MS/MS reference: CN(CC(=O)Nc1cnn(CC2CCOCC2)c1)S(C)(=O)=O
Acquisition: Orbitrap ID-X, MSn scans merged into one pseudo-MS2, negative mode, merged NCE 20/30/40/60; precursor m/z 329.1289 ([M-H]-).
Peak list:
Product m/z | Int. | ion
--- | --- | ---
63.9619 | 58 | O2S-
78.9853 | 182 | CH3O2S-
81.0332 | 33 | C3H3N3-
108.0203 | 253 | C4H2N3O-
148.0072 | 45 | C4H6NO3S-
251.1510 | 999 | C12H19N4O2-
329.1280 | 178 | C13H21N4O4S-
